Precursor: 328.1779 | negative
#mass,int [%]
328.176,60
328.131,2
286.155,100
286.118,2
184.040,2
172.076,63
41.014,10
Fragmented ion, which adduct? [M-H]-. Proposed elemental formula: C17H23N5O2. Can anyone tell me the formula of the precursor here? C17H22N5O2-. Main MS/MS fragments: 172.076 C11H10NO-; 41.014 CHN2-. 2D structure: COc1cc(NC(=O)C(N)CCCN=C(N)N)cc2ccccc12. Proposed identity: H-Arg-4MbetaNA. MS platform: Orbitrap ID-X. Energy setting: NCE 20%.
